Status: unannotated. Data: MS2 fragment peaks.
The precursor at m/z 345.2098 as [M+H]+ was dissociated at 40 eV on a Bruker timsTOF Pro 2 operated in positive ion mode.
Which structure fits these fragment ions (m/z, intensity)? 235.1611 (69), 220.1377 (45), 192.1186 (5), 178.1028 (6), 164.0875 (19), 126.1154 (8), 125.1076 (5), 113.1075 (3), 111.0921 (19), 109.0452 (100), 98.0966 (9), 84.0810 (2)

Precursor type [M+H]+; M(neutral) = 345.2098 - 1.0073 = 344.2025 Da.
Accurate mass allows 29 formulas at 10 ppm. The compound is C19H25FN4O (+3.7 ppm, 9 rings plus double bonds).
Product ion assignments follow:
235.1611 C14H20FN2+, loss of C5H6N2O
220.1377 C13H17FN2+, loss of C6H9N2O
164.0875 C10H11FN+, loss of C9H15N3O
111.0921 C6H11N2+, loss of C13H15FN2O
109.0452 C7H6F+, loss of C12H20N4O; fluorobenzyl
Verdict: CC1CN(Cc2ccc(F)cc2)CCN1C(C)c1nc(C2CC2)no1 (formula C19H25FN4O).
Stereochemistry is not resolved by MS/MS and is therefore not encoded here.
